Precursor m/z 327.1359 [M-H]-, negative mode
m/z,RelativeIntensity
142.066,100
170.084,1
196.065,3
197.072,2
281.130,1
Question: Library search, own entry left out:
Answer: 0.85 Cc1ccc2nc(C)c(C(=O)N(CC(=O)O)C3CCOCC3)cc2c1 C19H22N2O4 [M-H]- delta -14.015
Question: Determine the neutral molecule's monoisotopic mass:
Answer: 328.1423
Question: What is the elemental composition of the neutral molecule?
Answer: C18H20N2O4
Question: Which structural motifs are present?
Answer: carboxylic acid; amide; benzene ring; pyridine
Question: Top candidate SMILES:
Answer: Cc1cc(C(=O)N(CC(=O)O)C2CCOCC2)c2ccccc2n1
Question: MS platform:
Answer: Bruker timsTOF Pro 2
Question: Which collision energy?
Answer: 40 eV
Question: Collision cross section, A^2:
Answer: 182.0
